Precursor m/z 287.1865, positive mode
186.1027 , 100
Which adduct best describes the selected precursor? [M+H]+. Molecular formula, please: C16H22N4O. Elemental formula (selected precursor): C16H23N4O+. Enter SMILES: Cc1nn(-c2ccccn2)c(C)c1CNCC1CCCO1. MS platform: Orbitrap ID-X. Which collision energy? 15% (normalized).
